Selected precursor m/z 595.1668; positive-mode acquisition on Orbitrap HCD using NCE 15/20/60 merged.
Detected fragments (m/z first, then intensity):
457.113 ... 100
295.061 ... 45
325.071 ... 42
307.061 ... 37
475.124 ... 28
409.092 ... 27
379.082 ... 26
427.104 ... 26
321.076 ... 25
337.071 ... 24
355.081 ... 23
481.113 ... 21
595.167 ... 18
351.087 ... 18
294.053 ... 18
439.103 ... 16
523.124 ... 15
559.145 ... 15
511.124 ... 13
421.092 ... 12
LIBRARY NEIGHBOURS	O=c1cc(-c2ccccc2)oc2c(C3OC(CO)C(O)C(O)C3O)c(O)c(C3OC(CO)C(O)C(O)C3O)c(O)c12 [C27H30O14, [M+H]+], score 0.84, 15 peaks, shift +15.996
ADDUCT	[M+H]+
CANDIDATE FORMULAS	C24H37Cl2N4O5PS (-0.7 ppm), C27H30O15 (+1.8 ppm), C25H32ClF4N4O2PS (-2.2 ppm), C16H29F2N8O12P (-2.6 ppm), C21H37ClFN2O10PS (+2.7 ppm); 445 CHNOPSFCl formulas within 5 ppm
FORMULA	C27H30O15
FRAGMENTS	475.124 C23H23O11+; 457.113 C23H21O10+; 325.071 C18H13O6+; 307.061 C18H11O5+; 295.061 C17H11O5+
CLASS	Isoflavonoids / Isoflavonoid C-glycosides
NP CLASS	Shikimates and Phenylpropanoids > Isoflavonoids
SMILES	c1(-c2ccc(O)cc2)coc2c(C3OC(CO)C(O)C(O)C3O)c(O)c(C3OC(CO)C(O)C(O)C3O)c(O)c2c1=O
NAME	Paniculatin
MAIN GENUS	Murraya
